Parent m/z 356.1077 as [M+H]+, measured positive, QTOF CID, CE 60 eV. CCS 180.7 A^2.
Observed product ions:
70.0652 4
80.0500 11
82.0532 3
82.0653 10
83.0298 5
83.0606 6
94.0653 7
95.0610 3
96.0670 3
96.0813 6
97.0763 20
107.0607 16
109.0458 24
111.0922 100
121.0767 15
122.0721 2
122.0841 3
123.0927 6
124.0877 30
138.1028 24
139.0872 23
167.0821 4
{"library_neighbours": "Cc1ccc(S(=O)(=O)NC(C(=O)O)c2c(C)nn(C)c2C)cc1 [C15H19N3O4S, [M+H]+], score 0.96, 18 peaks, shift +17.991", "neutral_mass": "355.1002", "candidate_formulas": "C15H18FN3O4S (+0.6 ppm), C15H16ClF2N5O (-2.0 ppm), C12H22NO9P (-7.9 ppm), C15H19ClFN5S (-8.3 ppm), C10H16F3N7O2S (-9.6 ppm); 91 CHNOPSFCl formulas within 10 ppm", "formula": "C15H18FN3O4S", "smiles": "n1(C)nc(C)c(C(NS(=O)(=O)c2cc(C)cc(F)c2)C(=O)O)c1C", "name": "2-(3-fluoro-5-methylbenzenesulfonamido)-2-(1,3,5-trimethyl-1H-pyrazol-4-yl)acetic acid"}
